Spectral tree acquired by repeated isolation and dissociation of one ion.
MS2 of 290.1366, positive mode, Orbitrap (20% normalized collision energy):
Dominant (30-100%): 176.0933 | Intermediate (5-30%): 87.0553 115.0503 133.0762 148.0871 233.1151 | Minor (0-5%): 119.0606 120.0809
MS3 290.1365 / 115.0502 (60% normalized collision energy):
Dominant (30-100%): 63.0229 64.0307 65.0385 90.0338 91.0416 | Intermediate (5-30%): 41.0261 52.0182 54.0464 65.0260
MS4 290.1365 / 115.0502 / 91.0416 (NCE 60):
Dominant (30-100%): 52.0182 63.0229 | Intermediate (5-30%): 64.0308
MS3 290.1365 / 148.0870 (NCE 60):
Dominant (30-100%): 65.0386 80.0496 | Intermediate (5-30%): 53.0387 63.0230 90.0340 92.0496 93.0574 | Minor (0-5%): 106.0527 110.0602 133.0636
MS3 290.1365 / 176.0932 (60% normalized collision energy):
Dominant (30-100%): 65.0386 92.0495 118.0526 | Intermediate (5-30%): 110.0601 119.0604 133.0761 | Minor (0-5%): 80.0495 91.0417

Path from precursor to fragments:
C12H16N7O2+, minus C8H9N5 gives C4H7N2O2+
C12H16N7O2+, minus C4H6N2O2 gives C8H10N5+
ADDUCT	[M+H]+
FORMULA	C12H15N7O2
SMILES	Cn1nnnc1-c1cccc(NC(=O)CNC(=O)CN)c1
